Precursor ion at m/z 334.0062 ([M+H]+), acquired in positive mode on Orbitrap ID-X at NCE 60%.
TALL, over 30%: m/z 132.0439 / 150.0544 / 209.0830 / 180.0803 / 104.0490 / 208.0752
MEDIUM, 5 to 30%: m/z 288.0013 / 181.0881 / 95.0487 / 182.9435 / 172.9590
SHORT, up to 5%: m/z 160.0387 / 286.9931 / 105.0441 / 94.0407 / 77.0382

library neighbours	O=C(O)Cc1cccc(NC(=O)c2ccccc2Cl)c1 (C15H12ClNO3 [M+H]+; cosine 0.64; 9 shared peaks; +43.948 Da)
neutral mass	333.0001
formula	C15H12BrNO3
fragments	209.0830 C14H11NO+, 150.0544 C8H8NO2+, 132.0439 C8H6NO+
smiles	Nc1c(CC(=O)O)cccc1C(=O)c1ccc(Br)cc1
name	Bromfenac
